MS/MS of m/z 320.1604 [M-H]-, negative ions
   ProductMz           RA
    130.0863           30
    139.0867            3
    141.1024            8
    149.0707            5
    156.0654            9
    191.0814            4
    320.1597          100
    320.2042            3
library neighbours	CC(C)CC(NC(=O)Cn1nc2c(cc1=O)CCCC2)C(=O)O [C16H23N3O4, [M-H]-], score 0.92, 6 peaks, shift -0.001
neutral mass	321.1689
candidate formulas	C11H23F4N3O3 (+0.4 ppm), C11H24ClN7O2 (-1.0 ppm), C7H22F3N9S (+1.8 ppm), C16H23N3O4 (-3.7 ppm); 12 CHNOPSFCl formulas within 5 ppm
formula	C16H23N3O4
rdbe	7
smiles	C1CCCc2cc(=O)n(CC(=O)NC(C(=O)O)C(C)CC)nc21
instrument	Orbitrap ID-X
collision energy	20% (normalized)
